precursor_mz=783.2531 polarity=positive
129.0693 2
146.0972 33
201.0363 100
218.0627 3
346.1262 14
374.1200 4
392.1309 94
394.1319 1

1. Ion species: [2M+H]+
2. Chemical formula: C20H19F2NO5
3. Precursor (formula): C40H39F4N2O10+
4. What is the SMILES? COc1cc(C(=O)N2C(C(=O)O)CCC2c2ccccc2)ccc1OC(F)F
5. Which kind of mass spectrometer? Bruker timsTOF Pro 2
6. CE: 40 eV
7. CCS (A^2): 260.1
